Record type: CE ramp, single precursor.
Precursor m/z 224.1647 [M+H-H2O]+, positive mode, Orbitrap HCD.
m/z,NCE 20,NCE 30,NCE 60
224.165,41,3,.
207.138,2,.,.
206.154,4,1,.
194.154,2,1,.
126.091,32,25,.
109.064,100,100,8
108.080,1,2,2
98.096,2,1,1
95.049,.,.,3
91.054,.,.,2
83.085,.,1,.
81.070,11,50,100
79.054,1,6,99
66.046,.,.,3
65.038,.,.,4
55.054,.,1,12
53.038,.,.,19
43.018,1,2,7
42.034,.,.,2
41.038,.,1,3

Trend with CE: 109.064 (C7H9O+) dominant early, 81.070 (C6H9+) dominant late.
{"formula": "C13H23NO3", "class": "Fatty amides", "smiles": "CC=CC=C(C)C(=O)NC(CO)C(C)(O)CC"}
